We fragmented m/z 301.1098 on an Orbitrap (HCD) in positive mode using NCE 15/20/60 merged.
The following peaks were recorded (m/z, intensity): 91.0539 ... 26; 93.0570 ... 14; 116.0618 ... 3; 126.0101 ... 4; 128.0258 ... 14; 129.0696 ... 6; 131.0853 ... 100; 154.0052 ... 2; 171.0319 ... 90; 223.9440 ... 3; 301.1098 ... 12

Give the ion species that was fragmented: [M+H]+
Provide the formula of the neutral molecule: C17H17ClN2O
Structure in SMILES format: O=C(Nc1ccc(Cl)cc1)NC1CCCc2ccccc21
